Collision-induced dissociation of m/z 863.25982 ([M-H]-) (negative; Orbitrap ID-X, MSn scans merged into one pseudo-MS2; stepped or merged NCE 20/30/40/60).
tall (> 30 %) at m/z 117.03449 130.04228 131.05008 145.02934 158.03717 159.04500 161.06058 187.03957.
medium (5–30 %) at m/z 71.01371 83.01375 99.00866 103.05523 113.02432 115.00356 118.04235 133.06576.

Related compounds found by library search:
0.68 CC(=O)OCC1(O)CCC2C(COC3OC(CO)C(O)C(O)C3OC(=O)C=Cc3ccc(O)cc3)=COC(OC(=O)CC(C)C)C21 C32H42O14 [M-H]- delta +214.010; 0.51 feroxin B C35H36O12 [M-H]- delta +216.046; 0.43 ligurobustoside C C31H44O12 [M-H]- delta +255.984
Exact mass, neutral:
864.2688
Which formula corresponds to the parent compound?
C40H48O21
Chemical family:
Pentacarboxylic acids and derivatives
Resolved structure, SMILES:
CC(C)CC1(C(=O)OCc2ccc(OC3OC(CO)C(O)C(O)C3O)cc2)CC(=O)OC(C(=O)O)CC(=O)OCC2OC(O1)C(OC(=O)C=Cc1ccc(O)cc1)C(O)C2O
